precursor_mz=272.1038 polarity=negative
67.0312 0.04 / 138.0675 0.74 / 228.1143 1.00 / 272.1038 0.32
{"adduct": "[M-H]-", "formula": "C14H15N3O3", "fragments": "228.1143 C13H14N3O-; 138.0675 C6H8N3O-; 67.0312 C3H3N2-", "groups": "carboxylic acid; amide; benzene ring; pyrazole", "smiles": "CC(C(=O)NCc1ccc(C(=O)O)cc1)n1cccn1", "instrument": "Bruker timsTOF Pro 2", "collision_energy": "20/40/60 eV combined", "ccs": "174.7"}
